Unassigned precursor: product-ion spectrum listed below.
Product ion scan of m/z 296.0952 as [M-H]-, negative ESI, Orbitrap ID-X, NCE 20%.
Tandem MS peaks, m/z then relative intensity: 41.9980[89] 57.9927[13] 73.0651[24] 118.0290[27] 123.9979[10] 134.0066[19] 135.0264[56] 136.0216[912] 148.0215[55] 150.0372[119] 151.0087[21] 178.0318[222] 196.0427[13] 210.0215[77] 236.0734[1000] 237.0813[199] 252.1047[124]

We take [M-H]-, so the intact neutral weighs 296.0952 + 1.0073 = 297.1025 Da.
Tolerance 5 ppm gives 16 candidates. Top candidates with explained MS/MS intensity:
C8H20N5O3PS +0.1 ppm, 93%
C15H12FN5O -0.4 ppm, 45%
C14H19NO4S -3.4 ppm, 99%
C12H13F2N5O2 -4.2 ppm, 53%
C12H18F3NO2S +4.9 ppm, 49%
m/z 148.0215 fits C14H19NO4S (as C8H6NS-) and rules out C8H20N5O3PS.
Most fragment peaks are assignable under C14H19NO4S, so it is kept (-3.4 ppm, RDBE 6).
Working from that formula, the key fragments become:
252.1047 C13H18NO2S-, loss of carbon dioxide (CO2)
237.0813 C12H15NO2S-, loss of C2H3O2
236.0734 C12H14NO2S-, loss of C2H4O2
210.0215 C9H8NO3S-, loss of C5H10O
178.0318 C9H8NOS-, loss of C5H10O3
150.0372 C8H8NS-, loss of C6H10O4
136.0216 C7H6NS-, loss of C7H12O4
135.0264 C8H7S-, loss of C6H11NO4
41.9980 CNO-, loss of C13H18O3S; cyanate
So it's c1cc(SC)ccc1C(NC(=O)OC(C)(C)C)C(=O)O, which fits C14H19NO4S.
